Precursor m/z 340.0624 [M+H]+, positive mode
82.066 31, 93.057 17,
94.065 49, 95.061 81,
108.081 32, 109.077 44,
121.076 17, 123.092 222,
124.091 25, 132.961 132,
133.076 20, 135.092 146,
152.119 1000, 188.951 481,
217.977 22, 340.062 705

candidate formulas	C13H14ClN5O2S (-1.6 ppm), C15H15Cl2N3O2 (+2.9 ppm), C12H12F3NO7 (-4.3 ppm), C9H12F6N3O2P (-5.9 ppm), C9H15ClF4N3O2P (+7.3 ppm); 101 CHNOPSFCl formulas within 10 ppm
formula	C15H15Cl2N3O2
fragments	188.951 C7H3Cl2O2+; 152.119 C8H14N3+; 123.092 C7H11N2+
groups	amide, phenol, benzene ring, pyrrolidine, pyrazole, aryl chloride
smiles	Cn1cc(C2CCN(C(=O)c3c(O)cc(Cl)cc3Cl)C2)cn1
instrument	Bruker timsTOF Pro 2
collision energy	20/40/60 eV combined
ccs	176.3
